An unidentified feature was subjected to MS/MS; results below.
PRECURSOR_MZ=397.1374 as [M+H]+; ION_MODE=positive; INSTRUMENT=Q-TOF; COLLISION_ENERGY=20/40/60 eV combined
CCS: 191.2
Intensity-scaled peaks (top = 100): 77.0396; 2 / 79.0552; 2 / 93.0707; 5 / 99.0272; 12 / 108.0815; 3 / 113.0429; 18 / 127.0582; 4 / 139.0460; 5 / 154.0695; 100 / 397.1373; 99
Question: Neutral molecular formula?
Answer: C17H24N4O3S2
Question: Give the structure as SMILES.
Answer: CCS(=O)(=O)N1CCc2c(ncn(Cc3nc(C(C)(C)C)cs3)c2=O)C1
